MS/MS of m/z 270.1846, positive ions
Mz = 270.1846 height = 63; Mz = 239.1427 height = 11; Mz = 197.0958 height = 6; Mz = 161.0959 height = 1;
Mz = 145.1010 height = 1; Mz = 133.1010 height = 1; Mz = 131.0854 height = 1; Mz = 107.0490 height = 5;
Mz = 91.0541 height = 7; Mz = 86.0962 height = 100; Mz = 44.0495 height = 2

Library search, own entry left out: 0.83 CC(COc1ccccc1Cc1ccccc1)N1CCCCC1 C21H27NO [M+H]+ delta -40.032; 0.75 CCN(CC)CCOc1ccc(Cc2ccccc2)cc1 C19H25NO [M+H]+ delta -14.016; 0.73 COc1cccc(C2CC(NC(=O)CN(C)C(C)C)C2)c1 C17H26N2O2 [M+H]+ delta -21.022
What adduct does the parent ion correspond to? [M+H]+
Formula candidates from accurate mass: C8H21F2N7O (-0.9 ppm), C18H23NO (-2.4 ppm), C13H23F4N (+2.5 ppm), C11H20FN7 (+3.3 ppm), C10H25ClFN5 (-3.4 ppm)
What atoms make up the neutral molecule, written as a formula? C18H23NO
What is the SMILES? CNCCCCOc1ccccc1Cc1ccccc1
Which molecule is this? Bifemelane
Instrument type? Orbitrap ID-X
CE: 20% (normalized)
